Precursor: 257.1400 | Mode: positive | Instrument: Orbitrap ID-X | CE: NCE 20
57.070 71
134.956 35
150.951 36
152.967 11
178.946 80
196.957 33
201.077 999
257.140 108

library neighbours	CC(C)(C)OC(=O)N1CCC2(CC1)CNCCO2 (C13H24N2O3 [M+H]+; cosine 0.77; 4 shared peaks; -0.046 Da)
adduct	[M+H]+
candidate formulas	C14H16N4O (+1.2 ppm), C10H21FO6 (+2.0 ppm), C14H24S2 (+3.0 ppm), C11H17FN4O2 (-3.2 ppm); 5 CHNOPSFCl formulas within 5 ppm
formula	C14H16N4O
fragments	201.077 C10H9N4O+, 57.070 C4H9+
neutral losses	C4H8 (butene) to 201.077
smiles	CC(C)(C)n1cc(-c2cccc3[nH]c(=O)[nH]c23)cn1
